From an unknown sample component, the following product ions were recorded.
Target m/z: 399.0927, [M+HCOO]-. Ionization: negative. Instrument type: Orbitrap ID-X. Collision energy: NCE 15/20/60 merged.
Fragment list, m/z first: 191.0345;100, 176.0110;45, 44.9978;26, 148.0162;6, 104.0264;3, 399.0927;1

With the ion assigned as [M+HCOO]-, the free molecule has mass 399.0927 - 44.9982 = 354.0945.
5 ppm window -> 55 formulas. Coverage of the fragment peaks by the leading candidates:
C10H11FN10O4 -1.1 ppm, 100%
C15H13F3N4O3 +1.5 ppm, 100%
C16H18O9 -1.7 ppm, 100%
C13H10N10O3 +2.2 ppm, 100%
Rather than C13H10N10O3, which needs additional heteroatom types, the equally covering C16H18O9 is selected (-1.7 ppm, RDBE 8).
Proposed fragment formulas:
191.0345 C10H7O4-, loss of C7H12O7
176.0110 C9H4O4-, loss of C8H15O7
148.0162 C8H4O3-, loss of C9H15O8
44.9978 CHO2-, loss of C16H18O9
The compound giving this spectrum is Magnolioside, C16H18O9, SMILES c1c(OC)c(OC2OC(CO)C(O)C(O)C2O)cc2ccc(=O)oc12.
Biosynthetic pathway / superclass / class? Shikimates and Phenylpropanoids > Coumarins > Simple coumarins
